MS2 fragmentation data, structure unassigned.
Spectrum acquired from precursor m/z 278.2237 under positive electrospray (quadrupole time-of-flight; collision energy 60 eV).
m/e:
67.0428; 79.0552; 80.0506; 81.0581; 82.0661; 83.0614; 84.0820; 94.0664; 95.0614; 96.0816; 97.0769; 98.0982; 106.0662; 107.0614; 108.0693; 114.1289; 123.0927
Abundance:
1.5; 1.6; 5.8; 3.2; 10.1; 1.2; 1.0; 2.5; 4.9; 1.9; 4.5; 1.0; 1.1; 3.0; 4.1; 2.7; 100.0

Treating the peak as [M+H]+ leaves a neutral of 278.2237 - 1.0073 = 277.2164 Da.
Entry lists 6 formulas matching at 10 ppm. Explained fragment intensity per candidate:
C13H28FN3O2 -0.5 ppm, 2%
C14H32NO2P -2.3 ppm, 2%
C16H27N3O +3.6 ppm, 98%
C9H24FN9 +9.2 ppm, 19%
Preferred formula C16H27N3O -- +3.6 ppm, RDBE 5, strongest fragment support.
Diagnostic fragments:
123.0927 C7H11N2+, loss of C9H17NO
108.0693 C6H8N2+, loss of C10H20NO
97.0769 C5H9N2+, loss of C11H19NO
95.0614 C5H7N2+, loss of C11H21NO
82.0661 C5H8N+, loss of C11H20N2O
81.0581 C5H7N+, loss of C11H21N2O
80.0506 C5H6N+, loss of C11H22N2O
Cleavage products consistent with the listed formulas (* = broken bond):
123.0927 *C(C)c1c(C)n[nH]c1C
97.0769 *c1c(C)n[nH]c1C
95.0614 *c1c(C)n[nH]c1C
82.0661 *C1CCCN(*)C1
Which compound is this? 3-(3,5-dimethyl-1H-pyrazol-4-yl)-1-(3-ethylpiperidin-1-yl)butan-1-one, C16H27N3O, SMILES O=C(CC(C)c1c(C)n[nH]c1C)N1CCCC(CC)C1.
Remember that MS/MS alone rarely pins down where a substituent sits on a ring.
